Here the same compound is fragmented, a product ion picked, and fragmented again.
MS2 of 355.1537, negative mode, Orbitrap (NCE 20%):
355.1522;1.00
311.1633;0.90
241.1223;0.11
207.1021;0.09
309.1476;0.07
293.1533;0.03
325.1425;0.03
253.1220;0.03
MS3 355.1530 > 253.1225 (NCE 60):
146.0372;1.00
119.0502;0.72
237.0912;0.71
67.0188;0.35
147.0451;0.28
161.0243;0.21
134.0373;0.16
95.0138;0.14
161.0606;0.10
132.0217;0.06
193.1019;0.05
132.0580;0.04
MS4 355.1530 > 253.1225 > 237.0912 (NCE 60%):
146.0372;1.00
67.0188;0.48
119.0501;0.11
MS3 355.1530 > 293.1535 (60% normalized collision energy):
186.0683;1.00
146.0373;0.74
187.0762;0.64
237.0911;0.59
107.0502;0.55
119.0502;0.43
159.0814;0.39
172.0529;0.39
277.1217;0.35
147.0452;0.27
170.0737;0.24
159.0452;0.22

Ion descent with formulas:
C21H23O5- -(C4H6O3)-> C17H17O2- -(CH4)-> C16H13O2-
C21H23O5- -(CH2O3)-> C20H21O2-
- What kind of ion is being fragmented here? [M-H]-
- What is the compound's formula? C21H24O5
- Which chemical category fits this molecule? Phenylpropanoids and polyketides > Stilbenes
- Molecular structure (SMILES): COc1cc(CCc2ccccc2)c(C(=O)O)c2c1CC(C(C)(C)O)O2
